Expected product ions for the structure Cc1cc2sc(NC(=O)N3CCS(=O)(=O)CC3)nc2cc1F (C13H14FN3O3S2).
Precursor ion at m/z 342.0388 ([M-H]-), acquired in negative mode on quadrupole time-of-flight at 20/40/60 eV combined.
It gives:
mz           abundance    ion
======================================
181.024      100          C8H6FN2S-
342.040      76           C13H13FN3O3S2-
134.028      38           C4H8NO2S-
278.077      12           C13H13FN3OS-
154.013      9            C7H5FNS-
63.963       5            O2S-
CCS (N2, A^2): 178.1
